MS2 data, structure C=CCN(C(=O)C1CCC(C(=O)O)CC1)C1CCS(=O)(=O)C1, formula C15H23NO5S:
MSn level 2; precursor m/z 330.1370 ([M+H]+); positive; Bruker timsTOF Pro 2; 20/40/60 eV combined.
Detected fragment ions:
low abundance, ≤ 5 %: 77.039, 330.138
less abundant, 5–30 %: 79.055, 96.081, 109.065, 127.076, 155.071, 284.132
abundant, > 30 %: 81.070, 176.074, 312.127
Ion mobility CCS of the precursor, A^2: 176.4
